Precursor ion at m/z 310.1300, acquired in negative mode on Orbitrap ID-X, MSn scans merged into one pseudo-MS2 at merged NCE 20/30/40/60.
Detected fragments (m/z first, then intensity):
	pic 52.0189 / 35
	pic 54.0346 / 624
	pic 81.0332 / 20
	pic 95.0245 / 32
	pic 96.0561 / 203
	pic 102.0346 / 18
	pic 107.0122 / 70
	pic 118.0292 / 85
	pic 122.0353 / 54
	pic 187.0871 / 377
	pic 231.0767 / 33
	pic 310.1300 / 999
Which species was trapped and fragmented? [M-H]-
Neutral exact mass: 311.1382
Precursor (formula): C16H16N5O2-
Major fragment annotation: 187.0871 C11H11N2O-; 122.0353 C5H4N3O-; 107.0122 C4HN3O-; 96.0561 C4H6N3-; 52.0189 C3H2N-
Peak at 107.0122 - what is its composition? C4HN3O-
What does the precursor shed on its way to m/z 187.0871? C5H5N3O
Give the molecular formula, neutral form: C16H17N5O2
Degrees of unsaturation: 11
Anyone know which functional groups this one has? amide; methoxy; benzene ring; pyrazole
Compound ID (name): 3-(4-methoxyphenyl)-1-methyl-N-(1-methyl-1H-pyrazol-4-yl)-1H-pyrazole-5-carboxamide
Structure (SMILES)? COc1ccc(-c2cc(C(=O)Nc3cnn(C)c3)n(C)n2)cc1
